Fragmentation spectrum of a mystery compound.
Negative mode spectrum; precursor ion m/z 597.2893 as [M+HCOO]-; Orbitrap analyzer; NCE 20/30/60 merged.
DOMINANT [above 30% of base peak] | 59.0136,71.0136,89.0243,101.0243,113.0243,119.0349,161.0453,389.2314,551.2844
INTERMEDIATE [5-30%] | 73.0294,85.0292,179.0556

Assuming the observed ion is [M+HCOO]-, M is 597.2893 - 44.9982 = 552.2911 Da.
Exam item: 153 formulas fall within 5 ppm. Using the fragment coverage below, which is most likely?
C27H43F3O8 +0.2 ppm, 100%
C33H44O5S +0.3 ppm, 100%
C25H40N6O8 +0.6 ppm, 100%
C29H44O10 -4.3 ppm, 100%
Equal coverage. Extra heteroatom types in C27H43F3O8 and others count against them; C29H44O10 stands (-4.3 ppm, RDBE 8).
Assigned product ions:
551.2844 C29H43O10-, loss of formic acid from the adduct (CH2O2)
389.2314 C23H33O5-, loss of C7H12O7
161.0453 C6H9O5-, loss of C24H36O7
101.0243 C4H5O3-, loss of C26H40O9
89.0243 C3H5O3-, loss of C27H40O9
71.0136 C3H3O2-, loss of C27H42O10
59.0136 C2H3O2-, loss of C28H42O10; acetate or sugar cross-ring ion
ID: CC12CCC(OC3OC(CO)C(O)C(O)C3O)CC1(O)CCC1C2CCC2(C)C(C3=CC(=O)OC3)CCC12O  FORMULA: C29H44O10
